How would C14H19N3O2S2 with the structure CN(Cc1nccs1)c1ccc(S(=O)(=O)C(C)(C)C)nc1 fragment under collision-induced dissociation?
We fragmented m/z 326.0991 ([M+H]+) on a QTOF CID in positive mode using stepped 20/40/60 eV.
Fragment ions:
252.026 (100, C10H10N3OS2+), 99.014 (88, C4H5NS+), 98.006 (52, C4H4NS+), 270.037 (21, C10H12N3O2S2+), 326.100 (12, C14H20N3O2S2+), 254.023 (11), 179.082 (9), 133.076 (6), 151.087 (5), 154.020 (3, C6H6N2OS+), 92.049 (2, C6H6N+)
Ion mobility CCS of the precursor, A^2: 175.1
